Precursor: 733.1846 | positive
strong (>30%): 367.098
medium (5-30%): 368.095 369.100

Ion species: [2M+H]+. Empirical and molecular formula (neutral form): C16H16ClFN4O3. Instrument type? Bruker timsTOF Pro 2. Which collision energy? 20 eV. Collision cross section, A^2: 241.8.
